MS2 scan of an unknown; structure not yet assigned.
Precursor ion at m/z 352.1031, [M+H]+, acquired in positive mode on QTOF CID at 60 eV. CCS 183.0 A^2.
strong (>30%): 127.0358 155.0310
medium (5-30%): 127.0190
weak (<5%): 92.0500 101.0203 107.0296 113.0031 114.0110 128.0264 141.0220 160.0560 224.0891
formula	C17H16ClF2N3O
smiles	Cc1cc(F)c(C(=O)N2CCN(c3ccncc3Cl)CC2)cc1F
name	1-(3-chloropyridin-4-yl)-4-(2,5-difluoro-4-methylbenzoyl)piperazine
